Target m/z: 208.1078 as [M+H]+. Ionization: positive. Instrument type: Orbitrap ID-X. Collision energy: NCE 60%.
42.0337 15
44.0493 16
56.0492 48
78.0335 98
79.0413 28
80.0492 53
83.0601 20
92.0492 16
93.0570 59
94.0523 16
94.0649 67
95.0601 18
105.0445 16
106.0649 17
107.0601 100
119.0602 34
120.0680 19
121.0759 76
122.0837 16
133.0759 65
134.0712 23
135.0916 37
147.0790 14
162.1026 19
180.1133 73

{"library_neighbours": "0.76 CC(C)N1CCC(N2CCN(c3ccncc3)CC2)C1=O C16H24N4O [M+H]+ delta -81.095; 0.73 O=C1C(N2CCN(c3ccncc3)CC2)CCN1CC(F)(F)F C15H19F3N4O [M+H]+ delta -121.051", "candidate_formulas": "C10H13N3O2 (-1.2 ppm), C5H14ClN7 (+2.9 ppm)", "formula": "C10H13N3O2", "groups": "carboxylic acid; secondary amine; pyridine; piperazine", "smiles": "O=C(O)c1cc(N2CCNCC2)ccn1"}
